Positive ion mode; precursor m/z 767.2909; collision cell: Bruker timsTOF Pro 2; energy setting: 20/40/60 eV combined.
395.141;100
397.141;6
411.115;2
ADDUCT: [2M+Na]+
FORMULA: C20H24N2O3S
RDBE: 10
